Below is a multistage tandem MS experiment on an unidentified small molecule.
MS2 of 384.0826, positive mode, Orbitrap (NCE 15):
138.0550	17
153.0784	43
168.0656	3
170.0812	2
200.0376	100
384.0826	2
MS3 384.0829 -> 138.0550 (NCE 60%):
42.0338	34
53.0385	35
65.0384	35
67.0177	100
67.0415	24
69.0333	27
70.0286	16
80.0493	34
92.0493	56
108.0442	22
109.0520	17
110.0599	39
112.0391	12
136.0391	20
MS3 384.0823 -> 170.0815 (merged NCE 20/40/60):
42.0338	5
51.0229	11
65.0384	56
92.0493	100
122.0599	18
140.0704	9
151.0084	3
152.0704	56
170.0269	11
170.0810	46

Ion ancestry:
C16H16F2N3O4S+ -(C9H8F2N2O2S)-> C7H8NO2+
Question: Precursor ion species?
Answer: [M+H]+
Question: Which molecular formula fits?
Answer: C16H15F2N3O4S
Question: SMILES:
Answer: COc1ccnc(C[S+]([O-])c2nc3ccc(OC(F)F)cc3[nH]2)c1OC
Question: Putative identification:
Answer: pantoprazole
